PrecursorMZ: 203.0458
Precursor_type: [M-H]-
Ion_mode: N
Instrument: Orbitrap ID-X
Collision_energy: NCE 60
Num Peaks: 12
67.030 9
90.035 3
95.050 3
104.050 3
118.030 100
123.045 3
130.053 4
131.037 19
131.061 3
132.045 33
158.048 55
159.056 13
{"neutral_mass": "204.0535", "precursor_ion": "C10H7N2O3-", "fragments": "159.056 C9H7N2O-, 158.048 C9H6N2O-, 130.053 C8H6N2-, 95.050 C6H7O-, 67.030 C3H3N2-", "neutral_losses": "CO2 (carbon dioxide) to 159.056", "formula": "C10H8N2O3", "rdbe": "8", "groups": "carboxylic acid, phenol, benzene ring, imidazole", "smiles": "O=C(O)c1cc(-n2ccnc2)ccc1O"}
